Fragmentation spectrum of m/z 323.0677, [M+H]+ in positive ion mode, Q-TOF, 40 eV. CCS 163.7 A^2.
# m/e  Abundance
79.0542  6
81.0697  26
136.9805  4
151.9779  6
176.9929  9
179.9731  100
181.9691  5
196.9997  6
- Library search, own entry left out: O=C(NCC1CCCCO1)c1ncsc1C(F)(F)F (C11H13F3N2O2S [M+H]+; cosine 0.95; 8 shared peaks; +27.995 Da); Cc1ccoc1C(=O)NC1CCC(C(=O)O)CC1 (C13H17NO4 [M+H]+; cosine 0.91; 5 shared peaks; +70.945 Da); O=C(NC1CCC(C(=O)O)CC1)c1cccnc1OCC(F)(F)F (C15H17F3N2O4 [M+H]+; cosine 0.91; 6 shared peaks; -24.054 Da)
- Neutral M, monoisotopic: 322.0599
- Top-ranked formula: C12H13F3N2O3S
- Looking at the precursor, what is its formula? C12H14F3N2O3S+
- Structural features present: carboxylic acid; amide; thiazole; trifluoromethyl
- Top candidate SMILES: O=C(NC1CCC(C(=O)O)CC1)c1ncsc1C(F)(F)F
